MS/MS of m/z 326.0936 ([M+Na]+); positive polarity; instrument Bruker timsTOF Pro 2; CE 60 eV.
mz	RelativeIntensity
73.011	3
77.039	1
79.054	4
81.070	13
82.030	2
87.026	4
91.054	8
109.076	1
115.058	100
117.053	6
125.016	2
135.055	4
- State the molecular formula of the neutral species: C15H17N3O2S
- SMILES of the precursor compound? O=C(OCC1CCSCC1)c1cccc(-n2cccn2)n1
